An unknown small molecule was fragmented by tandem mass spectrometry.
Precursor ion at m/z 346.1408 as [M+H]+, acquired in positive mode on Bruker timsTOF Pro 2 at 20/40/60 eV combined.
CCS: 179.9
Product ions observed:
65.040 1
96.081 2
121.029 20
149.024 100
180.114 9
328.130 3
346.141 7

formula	C17H19N3O5
smiles	Cc1noc(CC2(O)CCCN(C(=O)c3ccc4c(c3)OCO4)C2)n1
